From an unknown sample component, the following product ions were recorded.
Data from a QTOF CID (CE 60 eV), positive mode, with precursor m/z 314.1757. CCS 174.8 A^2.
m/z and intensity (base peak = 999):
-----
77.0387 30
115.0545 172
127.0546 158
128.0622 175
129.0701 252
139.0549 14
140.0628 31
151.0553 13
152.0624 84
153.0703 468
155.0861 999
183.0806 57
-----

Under [M+H]+, neutral M equals 314.1757 - 1.0073 = 313.1684 Da.
Of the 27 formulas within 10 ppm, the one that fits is C19H23NO3 (+2.0 ppm, RDBE 9).
Observed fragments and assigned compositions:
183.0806 C13H11O+, loss of C6H13NO2
155.0861 C12H11+, loss of C7H13NO3
153.0703 C12H9+, loss of C7H15NO3
152.0624 C12H8+, loss of C7H16NO3
140.0628 C11H8+, loss of C8H16NO3
Fragment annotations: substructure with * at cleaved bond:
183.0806 *C(=O)c1c(C)ccc2cc(C)ccc12
155.0861 *c1c(C)ccc2cc(C)ccc12
153.0703 *c1c(C)ccc2cc(C)ccc12
Note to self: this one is Cc1ccc2c(C(=O)N3CCC(O)(CO)CC3)c(C)ccc2c1, C19H23NO3.
